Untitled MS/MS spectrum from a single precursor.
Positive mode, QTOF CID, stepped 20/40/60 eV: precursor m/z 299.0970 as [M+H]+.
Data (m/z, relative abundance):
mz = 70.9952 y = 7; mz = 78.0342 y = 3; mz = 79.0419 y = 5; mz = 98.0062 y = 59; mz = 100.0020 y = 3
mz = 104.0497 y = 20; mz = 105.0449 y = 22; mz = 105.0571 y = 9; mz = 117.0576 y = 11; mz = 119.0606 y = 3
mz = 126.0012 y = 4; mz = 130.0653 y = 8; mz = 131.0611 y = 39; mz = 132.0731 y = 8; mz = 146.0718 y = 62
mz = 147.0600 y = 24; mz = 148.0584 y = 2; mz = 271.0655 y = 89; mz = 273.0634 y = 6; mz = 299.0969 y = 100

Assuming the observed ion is [M+H]+, M is 299.0970 - 1.0073 = 298.0897 Da.
Candidates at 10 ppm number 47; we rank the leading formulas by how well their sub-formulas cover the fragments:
C15H14N4OS +3.0 ppm, 87%
C12H15FN4O2S -0.8 ppm, 67%
C7H16ClFN8S +2.0 ppm, 66%
C8H11FN10S +8.2 ppm, 65%
C12H18N4OS2 -8.3 ppm, 63%
Record: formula C15H14N4OS; mass accuracy +3.0 ppm; RDBE 11; chosen by fragment support.
Can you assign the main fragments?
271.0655 C13H11N4OS+, loss of ethylene (C2H4)
146.0718 C8H8N3+, loss of C7H7NOS
130.0653 C9H8N+, loss of C6H7N3OS
117.0576 C8H7N+, loss of C7H8N3OS
105.0571 C7H7N+, loss of C8H8N3OS
105.0449 C6H5N2+, loss of C9H10N2OS
104.0497 C7H6N+, loss of C8H9N3OS
98.0062 C4H4NS+, loss of C11H11N3O
79.0419 C5H5N+, loss of C10H10N3OS
The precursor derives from 4-(1-{5-[(1,3-thiazol-4-yl)methyl]-1,2,4-oxadiazol-3-yl}cyclobutyl)pyridine (C15H14N4OS), SMILES C(c1cscn1)c1nc(C2(c3ccncc3)CCC2)no1.
